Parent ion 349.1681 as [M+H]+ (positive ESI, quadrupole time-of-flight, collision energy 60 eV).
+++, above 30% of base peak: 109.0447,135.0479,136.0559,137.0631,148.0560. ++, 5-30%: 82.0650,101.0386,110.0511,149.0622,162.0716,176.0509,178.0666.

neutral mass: 348.1598
precursor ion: C17H22FN4O3+
fragments: 109.0447 C7H6F+; 82.0650 C5H8N+
diagnostic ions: 109.0447 = fluorobenzyl
formula: C17H21FN4O3
rdbe: 9
groups: amide, methoxy, benzene ring, pyrrolidine, aryl fluoride
smiles: O=C(c1cn(-c2cc(C)cc(F)c2)nn1)N1CC(OC)CC1COC
